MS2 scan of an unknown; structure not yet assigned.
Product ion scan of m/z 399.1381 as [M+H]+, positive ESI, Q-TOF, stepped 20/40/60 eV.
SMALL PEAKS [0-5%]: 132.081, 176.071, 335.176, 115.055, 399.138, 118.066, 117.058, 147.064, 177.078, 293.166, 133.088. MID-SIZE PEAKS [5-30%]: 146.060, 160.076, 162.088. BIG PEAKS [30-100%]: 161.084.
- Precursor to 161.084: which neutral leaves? C11H12NO3S
- What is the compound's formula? C21H22N2O4S
- Sum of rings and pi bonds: 12
- Molecular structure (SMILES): CC(=O)N1CCCc2ccc(S(=O)(=O)Nc3ccc4oc(C)c(C)c4c3)cc21
